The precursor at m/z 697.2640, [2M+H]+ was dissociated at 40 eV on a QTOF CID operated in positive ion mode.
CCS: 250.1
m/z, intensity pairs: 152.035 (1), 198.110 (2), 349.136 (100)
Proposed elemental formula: C18H18F2N2O3.
